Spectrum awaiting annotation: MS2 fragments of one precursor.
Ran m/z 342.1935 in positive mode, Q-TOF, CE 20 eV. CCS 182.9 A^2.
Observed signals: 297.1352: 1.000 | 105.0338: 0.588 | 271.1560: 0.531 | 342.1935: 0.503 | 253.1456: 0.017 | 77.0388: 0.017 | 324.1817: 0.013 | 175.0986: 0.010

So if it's [M+H]+, the molecule itself is 342.1935 - 1.0073 = 341.1862 Da.
Accurate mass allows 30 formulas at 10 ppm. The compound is C18H23N5O2 (+3.1 ppm, 10 rings plus double bonds).
The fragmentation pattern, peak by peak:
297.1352 C16H17N4O2+, loss of dimethylamine or ethylamine (C2H7N)
271.1560 C15H19N4O+, loss of C3H5NO
105.0338 C7H5O+, loss of C11H19N5O; benzoyl
Formula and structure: C18H23N5O2; CCNC(=O)N1CCCC(c2n[nH]cc2NC(=O)c2ccccc2)C1
